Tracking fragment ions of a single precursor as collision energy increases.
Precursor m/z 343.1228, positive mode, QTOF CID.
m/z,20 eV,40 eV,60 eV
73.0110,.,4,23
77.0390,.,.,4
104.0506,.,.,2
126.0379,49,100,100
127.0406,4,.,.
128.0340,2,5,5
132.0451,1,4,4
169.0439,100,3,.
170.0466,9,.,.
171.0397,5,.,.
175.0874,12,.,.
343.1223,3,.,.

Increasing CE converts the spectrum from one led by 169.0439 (C7H9N2OS+) to one led by 126.0379 (C6H8NS+).
ADDUCT	[M+H]+
FRAGMENTS	175.0874 C10H11N2O+, 169.0439 C7H9N2OS+, 126.0379 C6H8NS+
FORMULA	C17H18N4O2S
SMILES	Cc1csc(C(C)NC(=O)N2CC(Oc3ccc(C#N)cc3)C2)n1
